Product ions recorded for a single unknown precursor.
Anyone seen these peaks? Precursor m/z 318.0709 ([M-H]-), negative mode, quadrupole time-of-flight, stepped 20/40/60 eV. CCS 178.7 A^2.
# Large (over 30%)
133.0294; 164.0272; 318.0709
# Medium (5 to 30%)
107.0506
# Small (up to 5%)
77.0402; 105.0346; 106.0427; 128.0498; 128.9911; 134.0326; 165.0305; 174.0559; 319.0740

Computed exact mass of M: 319.0775
Give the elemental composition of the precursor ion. C17H14ClFNO2-
Major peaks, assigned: 164.0272 C9H7ClN-, 133.0294 C8H5O2-, 107.0506 C7H7O-
Label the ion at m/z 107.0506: C7H7O-
What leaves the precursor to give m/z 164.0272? C8H7FO2
Formula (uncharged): C17H15ClFNO2
Double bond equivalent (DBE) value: 10
Predicted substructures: amide; phenol; benzene ring; aryl fluoride; aryl chloride
Name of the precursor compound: N-[(1R,2S)-2-(2-chloro-6-fluorophenyl)cyclopropyl]-2-(2-hydroxyphenyl)acetamide
Proposed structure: O=C(Cc1ccccc1O)NC1CC1c1c(F)cccc1Cl
